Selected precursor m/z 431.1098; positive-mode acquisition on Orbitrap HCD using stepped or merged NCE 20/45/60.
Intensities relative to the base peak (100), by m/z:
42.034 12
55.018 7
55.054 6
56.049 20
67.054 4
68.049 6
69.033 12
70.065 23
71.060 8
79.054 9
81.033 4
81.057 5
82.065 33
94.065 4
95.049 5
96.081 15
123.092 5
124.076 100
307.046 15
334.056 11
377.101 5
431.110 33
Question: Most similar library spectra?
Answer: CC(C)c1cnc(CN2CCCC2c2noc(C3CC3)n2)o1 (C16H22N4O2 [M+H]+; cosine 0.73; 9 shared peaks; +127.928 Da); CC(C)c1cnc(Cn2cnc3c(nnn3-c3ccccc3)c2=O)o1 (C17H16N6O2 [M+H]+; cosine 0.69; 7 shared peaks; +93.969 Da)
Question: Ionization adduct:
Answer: [M+H]+
Question: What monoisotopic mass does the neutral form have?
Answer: 430.1008
Question: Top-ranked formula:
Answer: C21H17ClF2N4O2
Question: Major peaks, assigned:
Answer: 334.056 C16H11ClF2N3O+; 124.076 C7H10NO+; 96.081 C6H10N+; 82.065 C5H8N+; 70.065 C4H8N+; 69.033 C4H5O+; 56.049 C3H6N+; 42.034 C2H4N+
Question: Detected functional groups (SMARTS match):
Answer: amide, phenol, benzene ring, piperazine, pyrimidine, aryl fluoride, aryl chloride
Question: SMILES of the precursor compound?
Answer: C=CC(=O)N1CCN(c2ncnc3c(F)c(-c4c(O)cccc4F)c(Cl)cc23)CC1
